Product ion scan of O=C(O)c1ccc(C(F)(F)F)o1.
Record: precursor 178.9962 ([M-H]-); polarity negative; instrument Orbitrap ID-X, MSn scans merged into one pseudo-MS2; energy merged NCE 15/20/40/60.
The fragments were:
+++ > 30 %	66.999	115.000 [C5HF2O-]	135.006 [C5H2F3O-]	87.005 [C4HF2-]
++ 5–30 %	94.994 [C5FO-]	65.003 [C4HO-]	68.995 [CF3-]	41.003	48.000 [C4-]	178.996 [C6H2F3O3-]
